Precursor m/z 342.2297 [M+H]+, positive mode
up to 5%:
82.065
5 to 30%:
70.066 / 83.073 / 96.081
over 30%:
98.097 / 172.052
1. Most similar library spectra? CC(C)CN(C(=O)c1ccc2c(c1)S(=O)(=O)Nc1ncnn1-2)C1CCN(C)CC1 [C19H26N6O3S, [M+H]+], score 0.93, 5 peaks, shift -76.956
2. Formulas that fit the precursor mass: C16H28FN5O2 (-0.8 ppm), C17H32N3O2P (-2.3 ppm), C19H27N5O (+2.5 ppm), C19H35NS2 (+3.9 ppm), C16H31N5OS (-7.4 ppm); 17 CHNOPSFCl formulas within 10 ppm
3. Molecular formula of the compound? C19H27N5O
4. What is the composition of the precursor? C19H28N5O+
5. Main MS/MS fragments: 172.052 C9H6N3O+, 98.097 C6H12N+, 96.081 C6H10N+, 83.073 C5H9N+, 70.066 C4H8N+
6. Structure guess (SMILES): CC(C)CN(C(=O)c1ncn(-c2ccccc2)n1)C1CCN(C)CC1
7. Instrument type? Bruker timsTOF Pro 2
8. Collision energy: 60 eV
9. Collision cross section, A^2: 187.9
